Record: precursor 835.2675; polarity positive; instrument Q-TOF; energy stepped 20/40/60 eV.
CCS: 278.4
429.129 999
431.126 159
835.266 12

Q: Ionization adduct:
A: [2M+Na]+
Q: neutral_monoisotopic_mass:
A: 406.1385
Q: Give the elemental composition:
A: C20H26N2O3S2
Q: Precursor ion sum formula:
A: C40H52N4NaO6S4+
